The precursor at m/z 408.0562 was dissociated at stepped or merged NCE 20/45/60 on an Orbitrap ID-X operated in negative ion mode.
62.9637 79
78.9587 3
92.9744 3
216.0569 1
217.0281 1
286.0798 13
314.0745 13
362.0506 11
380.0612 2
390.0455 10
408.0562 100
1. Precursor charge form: [M-H]-
2. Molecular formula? C14H15F3N3O6P
3. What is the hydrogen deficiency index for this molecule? 8
4. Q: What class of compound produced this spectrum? Diazanaphthalenes / Benzodiazines
5. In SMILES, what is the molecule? O=c1[nH]c2cc(C(F)(F)F)c(N3CCOCC3)cc2n(CP(=O)(O)O)c1=O
6. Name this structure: Fanapanel
